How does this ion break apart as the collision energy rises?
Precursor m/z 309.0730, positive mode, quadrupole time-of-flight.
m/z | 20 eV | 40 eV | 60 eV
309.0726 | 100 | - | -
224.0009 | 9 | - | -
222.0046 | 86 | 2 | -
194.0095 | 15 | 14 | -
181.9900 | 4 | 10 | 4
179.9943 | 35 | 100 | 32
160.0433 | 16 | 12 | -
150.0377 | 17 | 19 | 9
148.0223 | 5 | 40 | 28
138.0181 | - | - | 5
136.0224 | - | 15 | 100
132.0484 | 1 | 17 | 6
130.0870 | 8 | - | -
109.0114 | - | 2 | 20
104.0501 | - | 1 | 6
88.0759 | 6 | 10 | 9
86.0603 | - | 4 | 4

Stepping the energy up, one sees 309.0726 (C14H17N2O2S2+) lose its lead to 136.0224 (C7H6NS+).
Question: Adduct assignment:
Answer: [M+H]+
Question: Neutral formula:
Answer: C14H16N2O2S2
Question: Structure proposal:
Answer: O=C(CSCc1nc2ccccc2s1)N1CCOCC1
Question: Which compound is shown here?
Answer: 2-{[(1,3-benzothiazol-2-yl)methyl]sulfanyl}-1-(morpholin-4-yl)ethan-1-one
